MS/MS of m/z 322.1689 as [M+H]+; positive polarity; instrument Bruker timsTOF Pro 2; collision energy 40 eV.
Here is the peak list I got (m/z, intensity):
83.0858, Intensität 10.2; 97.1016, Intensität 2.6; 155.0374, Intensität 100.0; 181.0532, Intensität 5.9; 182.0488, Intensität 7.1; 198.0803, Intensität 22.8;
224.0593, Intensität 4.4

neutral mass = 321.1608
fragments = 224.0593 C10H11ClN3O+; 198.0803 C9H13ClN3+; 182.0488 C8H9ClN3+; 181.0532 C9H10ClN2+; 155.0374 C7H8ClN2+; 83.0858 C6H11+
formula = C17H24ClN3O
groups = amide; aniline nitrogen; pyridine; piperazine; aryl chloride
smiles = CC(C)(CC(=O)N1CCN(c2ncccc2Cl)CC1)C1CC1
name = 1-[4-(3-chloropyridin-2-yl)piperazin-1-yl]-3-cyclopropyl-3-methylbutan-1-one
